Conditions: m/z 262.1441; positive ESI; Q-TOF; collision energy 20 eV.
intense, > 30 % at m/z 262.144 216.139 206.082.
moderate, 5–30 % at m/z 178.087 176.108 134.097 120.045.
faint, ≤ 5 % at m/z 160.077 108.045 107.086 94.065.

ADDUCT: [M+H]+
NEUTRAL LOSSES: CH2O2 (formic acid (or H2O + CO)) to 216.139
FORMULA: C15H19NO3
SMILES: C(=C)CCC(=O)Nc1ccc(C(C)(C)C(=O)O)cc1
